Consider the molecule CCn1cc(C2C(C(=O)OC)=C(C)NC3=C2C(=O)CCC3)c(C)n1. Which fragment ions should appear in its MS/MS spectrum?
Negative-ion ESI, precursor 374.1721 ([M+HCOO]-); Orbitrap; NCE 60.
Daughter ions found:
INTENSE	81.0451 [C4H5N2-],159.0680 [C10H9NO-],203.0577 [C11H9NO3-],218.0811 [C12H12NO3-]
MODERATE	68.0499 [C4H6N-],109.0764 [C6H9N2-],158.0601 [C10H8NO-],160.0758 [C10H10NO-]
